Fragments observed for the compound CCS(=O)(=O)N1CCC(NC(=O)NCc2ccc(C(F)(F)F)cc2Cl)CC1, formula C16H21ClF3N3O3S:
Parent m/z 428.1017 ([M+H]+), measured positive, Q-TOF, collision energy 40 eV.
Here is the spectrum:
83.0729 47
84.0809 616
112.1123 85
122.0275 605
148.0428 37
176.0749 938
193.0036 999
193.1014 92
210.0300 163
Ion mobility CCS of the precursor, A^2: 188.6
